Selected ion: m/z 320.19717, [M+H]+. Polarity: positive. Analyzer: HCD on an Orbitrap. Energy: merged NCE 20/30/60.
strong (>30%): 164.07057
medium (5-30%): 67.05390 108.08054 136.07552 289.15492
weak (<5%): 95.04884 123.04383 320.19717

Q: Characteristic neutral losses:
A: CH5N (methylamine) to 289.15492
Q: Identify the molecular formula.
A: C17H25N3O3
Q: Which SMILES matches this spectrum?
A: CCc1cc(C(=O)N(CC(=O)NC)CC2CCC2)cn(C)c1=O
